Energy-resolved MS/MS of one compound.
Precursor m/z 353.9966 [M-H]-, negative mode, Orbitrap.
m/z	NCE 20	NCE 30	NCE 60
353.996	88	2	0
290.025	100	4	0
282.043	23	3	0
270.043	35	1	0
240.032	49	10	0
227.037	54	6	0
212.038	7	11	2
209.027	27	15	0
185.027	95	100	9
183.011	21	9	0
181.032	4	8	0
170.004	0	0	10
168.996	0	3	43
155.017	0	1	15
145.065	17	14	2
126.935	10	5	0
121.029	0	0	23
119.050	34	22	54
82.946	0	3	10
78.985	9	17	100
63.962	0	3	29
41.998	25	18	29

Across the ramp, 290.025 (C11H13ClNO4S-) is the base peak at the low end and 78.985 (CH3O2S-) at the high end.
{"fragments": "290.025 C11H13ClNO4S-, 282.043 C12H12NO5S-, 270.043 C11H12NO5S-, 240.032 C10H10NO4S-, 227.037 C10H11O4S-, 212.038 C9H10NO3S-, 209.027 C10H9O3S-, 185.027 C8H9O3S-", "formula": "C12H15Cl2NO5S", "class": "Benzenesulfonyl compounds", "name": "thiamphenicol", "smiles": "CS(=O)(=O)c1ccc(C(O)C(CO)NC(=O)C(Cl)Cl)cc1"}
